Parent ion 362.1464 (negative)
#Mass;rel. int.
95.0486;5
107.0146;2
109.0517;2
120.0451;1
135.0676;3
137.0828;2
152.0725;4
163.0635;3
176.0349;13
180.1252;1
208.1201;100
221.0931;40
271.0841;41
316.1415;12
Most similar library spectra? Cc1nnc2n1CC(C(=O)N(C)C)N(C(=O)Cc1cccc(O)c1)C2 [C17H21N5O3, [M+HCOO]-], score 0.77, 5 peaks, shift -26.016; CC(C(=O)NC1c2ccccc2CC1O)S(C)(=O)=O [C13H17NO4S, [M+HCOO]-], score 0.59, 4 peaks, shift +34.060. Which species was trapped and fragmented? [M+HCOO]-. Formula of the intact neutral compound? C15H19N5O3. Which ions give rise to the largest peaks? 271.0841 C13H11N4O3-; 221.0931 C11H13N2O3-; 208.1201 C9H14N5O-. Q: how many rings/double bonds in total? 9. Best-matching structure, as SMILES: Cc1nnc2n1CC(C(=O)N(C)C)N(C(=O)Cc1ccoc1)C2. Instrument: Bruker timsTOF Pro 2. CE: stepped 20/40/60 eV. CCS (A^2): 178.6.
